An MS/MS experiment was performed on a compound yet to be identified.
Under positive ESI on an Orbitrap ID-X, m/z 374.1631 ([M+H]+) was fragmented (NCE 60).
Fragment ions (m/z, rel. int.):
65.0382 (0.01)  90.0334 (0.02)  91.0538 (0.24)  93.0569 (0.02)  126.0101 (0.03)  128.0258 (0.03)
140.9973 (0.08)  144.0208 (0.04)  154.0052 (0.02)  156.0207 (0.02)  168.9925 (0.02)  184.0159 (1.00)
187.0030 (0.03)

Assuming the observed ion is [M+H]+, M is 374.1631 - 1.0073 = 373.1558 Da.
Elemental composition C20H24ClN3O2 (+0.3 ppm, RDBE 10), picked from 35 formulas within 5 ppm.
Explaining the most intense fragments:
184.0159 C8H7ClNO2+, loss of C12H18N2
144.0208 C6H7ClNO+, loss of C14H18N2O
91.0538 C7H7+, loss of C13H18ClN3O2; benzyl/tropylium
Record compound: Clebopride [C20H24ClN3O2] COc1cc(N)c(Cl)cc1C(=O)NC1CCN(Cc2ccccc2)CC1
